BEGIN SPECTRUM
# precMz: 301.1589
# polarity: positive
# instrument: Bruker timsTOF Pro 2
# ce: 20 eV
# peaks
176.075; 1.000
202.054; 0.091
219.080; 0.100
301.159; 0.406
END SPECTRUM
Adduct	[M+H]+
Candidate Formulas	C11H25FN2O4S (-0.9 ppm), C14H24N2O3S (+2.9 ppm), C14H27ClF2S (+8.7 ppm), C11H20N6O4 (-9.9 ppm); 28 CHNOPSFCl formulas within 10 ppm
Formula	C14H24N2O3S
Smiles	CC1(C)CC(NC(=O)N2CC3CS(=O)(=O)CC3(C)C2)C1
